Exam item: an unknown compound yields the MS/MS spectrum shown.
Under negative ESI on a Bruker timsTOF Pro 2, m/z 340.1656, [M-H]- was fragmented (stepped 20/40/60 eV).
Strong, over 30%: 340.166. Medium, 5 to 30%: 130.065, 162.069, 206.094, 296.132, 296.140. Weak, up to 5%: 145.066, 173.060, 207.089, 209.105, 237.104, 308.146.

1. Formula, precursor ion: C19H22N3O3-
2. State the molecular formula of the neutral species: C19H23N3O3
3. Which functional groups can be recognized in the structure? amide, methoxy, benzene ring, pyrazole
4. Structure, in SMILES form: C(=O)(c1n[nH]c2c1CC(C)OC2C)N1CC(OC)(c2ccccc2)C1
5. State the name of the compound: rac-1-[(5R,7S)-5,7-dimethyl-1H,4H,5H,7H-pyrano[3,4-c]pyrazole-3-carbonyl]-3-methoxy-3-phenylazetidine
